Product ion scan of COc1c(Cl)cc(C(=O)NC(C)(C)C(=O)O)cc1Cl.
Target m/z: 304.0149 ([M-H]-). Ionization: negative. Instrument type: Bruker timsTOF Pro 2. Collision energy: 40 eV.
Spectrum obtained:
> 30 % | 159.9479
5–30 % | 124.9809 187.9438
≤ 5 % | 243.9934
CCS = 171.8
